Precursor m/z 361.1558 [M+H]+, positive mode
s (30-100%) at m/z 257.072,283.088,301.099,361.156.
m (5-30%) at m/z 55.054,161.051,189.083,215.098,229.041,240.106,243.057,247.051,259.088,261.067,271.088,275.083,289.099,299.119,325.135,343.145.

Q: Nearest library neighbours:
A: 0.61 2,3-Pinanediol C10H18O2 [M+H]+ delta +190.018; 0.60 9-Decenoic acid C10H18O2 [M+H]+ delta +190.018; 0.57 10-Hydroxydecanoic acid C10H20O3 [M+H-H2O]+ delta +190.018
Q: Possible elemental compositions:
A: C19H21FN2O4 (0.0 ppm), C17H23F3N2OS (+0.6 ppm), C19H27ClF2S (-1.3 ppm), C15H28F3O2PS (-4.0 ppm), C16H28ClF3OS (-4.5 ppm); 46 CHNOPSFCl formulas within 5 ppm
Q: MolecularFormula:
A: C19H21FN2O4
Q: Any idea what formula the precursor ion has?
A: C19H22FN2O4+
Q: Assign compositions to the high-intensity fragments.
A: 301.099 C16H14FN2O3+, 283.088 C16H12FN2O2+, 257.072 C14H10FN2O2+
Q: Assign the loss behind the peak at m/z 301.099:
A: C3H8O
Q: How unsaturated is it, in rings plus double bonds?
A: 10
Q: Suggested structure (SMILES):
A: CC1CCc2c(N3CCC(O)CC3)c(F)cc3c(=O)c(C(=O)O)cn1c23
Q: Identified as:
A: nadifloxacin
Q: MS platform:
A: Orbitrap ID-X
Q: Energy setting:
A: NCE 60
